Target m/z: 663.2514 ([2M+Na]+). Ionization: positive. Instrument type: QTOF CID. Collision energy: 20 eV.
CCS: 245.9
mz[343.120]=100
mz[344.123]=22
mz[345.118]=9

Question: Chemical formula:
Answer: C15H20N4O2S
Question: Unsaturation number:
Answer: 8
